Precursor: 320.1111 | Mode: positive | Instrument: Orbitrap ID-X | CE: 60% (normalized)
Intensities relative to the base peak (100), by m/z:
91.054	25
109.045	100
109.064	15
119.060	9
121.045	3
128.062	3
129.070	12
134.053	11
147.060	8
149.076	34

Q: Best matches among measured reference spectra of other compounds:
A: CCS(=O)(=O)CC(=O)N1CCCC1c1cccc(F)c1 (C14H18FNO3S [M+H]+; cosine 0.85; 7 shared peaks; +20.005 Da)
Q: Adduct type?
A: [M+H]+
Q: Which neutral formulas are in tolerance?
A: C17H18FNO2S (-1.3 ppm), C8H20F2N5O2PS (-1.6 ppm), C9H22NO9P (+1.9 ppm), C14H16F3NO4 (+2.1 ppm), C11H24Cl2FN3S (-4.3 ppm); 26 CHNOPSFCl formulas within 5 ppm
Q: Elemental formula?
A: C17H18FNO2S
Q: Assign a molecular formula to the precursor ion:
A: C17H19FNO2S+
Q: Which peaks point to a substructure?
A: 109.045 = fluorobenzyl, 91.054 = benzyl/tropylium
Q: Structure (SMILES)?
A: Cc1ccc(S(=O)(=O)N2CCCC2c2ccc(F)cc2)cc1
Q: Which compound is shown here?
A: Ro 67-7476
